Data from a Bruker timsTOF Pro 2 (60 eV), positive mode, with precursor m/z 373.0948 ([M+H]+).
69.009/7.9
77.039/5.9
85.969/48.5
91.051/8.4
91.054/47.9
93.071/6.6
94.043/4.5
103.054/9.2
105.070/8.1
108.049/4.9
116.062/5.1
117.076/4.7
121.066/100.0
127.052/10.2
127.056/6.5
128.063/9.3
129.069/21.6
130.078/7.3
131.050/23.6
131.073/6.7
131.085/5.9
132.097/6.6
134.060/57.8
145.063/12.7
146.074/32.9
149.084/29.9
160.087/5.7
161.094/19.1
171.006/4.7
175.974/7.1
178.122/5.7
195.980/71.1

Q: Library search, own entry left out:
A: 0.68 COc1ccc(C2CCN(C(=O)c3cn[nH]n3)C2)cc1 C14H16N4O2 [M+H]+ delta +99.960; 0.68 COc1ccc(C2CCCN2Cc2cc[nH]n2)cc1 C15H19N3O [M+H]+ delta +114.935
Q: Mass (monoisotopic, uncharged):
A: 372.0868
Q: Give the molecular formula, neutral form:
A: C15H15F3N4O2S
Q: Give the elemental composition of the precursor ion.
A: C15H16F3N4O2S+
Q: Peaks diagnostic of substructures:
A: 91.054 = benzyl/tropylium
Q: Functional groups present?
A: methoxy; urea; benzene ring; trifluoromethyl
Q: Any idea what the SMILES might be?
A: COc1ccc(C(NC(=O)Nc2nnc(C(F)(F)F)s2)C2CC2)cc1
